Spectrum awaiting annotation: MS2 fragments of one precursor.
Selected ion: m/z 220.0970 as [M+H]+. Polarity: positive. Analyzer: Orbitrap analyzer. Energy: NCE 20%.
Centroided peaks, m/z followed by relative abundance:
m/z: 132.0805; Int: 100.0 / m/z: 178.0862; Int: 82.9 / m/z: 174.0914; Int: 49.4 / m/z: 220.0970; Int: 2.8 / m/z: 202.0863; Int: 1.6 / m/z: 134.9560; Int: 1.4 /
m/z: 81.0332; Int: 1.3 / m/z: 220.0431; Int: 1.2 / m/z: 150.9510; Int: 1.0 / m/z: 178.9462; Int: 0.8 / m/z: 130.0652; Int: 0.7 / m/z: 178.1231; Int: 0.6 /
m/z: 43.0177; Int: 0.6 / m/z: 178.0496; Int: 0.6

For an [M+H]+ ion, the uncharged species has mass 220.0970 - 1.0073 = 219.0897 Da.
How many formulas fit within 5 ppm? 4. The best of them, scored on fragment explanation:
C12H13NO3 +0.8 ppm, 98%
C10H15F2NS +1.8 ppm, 0%
C9H14FNO4 -4.4 ppm, 1%
C7H14ClN5O +4.7 ppm, 35%
Evidence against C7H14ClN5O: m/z 132.0805 is matched only by C9H10N+ from C12H13NO3.
Note: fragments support C12H13NO3 best. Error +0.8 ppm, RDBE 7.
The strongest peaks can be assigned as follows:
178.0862 C10H12NO2+, loss of ketene (C2H2O)
174.0914 C11H12NO+, loss of formic acid (or H2O + CO) (CH2O2)
132.0805 C9H10N+, loss of C3H4O3
Proposed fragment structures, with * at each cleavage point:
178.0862 *N1Cc2ccccc2CC1C(=O)O
174.0914 *C1Cc2ccccc2CN1C(C)=O
132.0805 *C1Cc2ccccc2CN1*
The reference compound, CC(=O)N1Cc2ccccc2CC1C(=O)O, has the formula C12H13NO3.
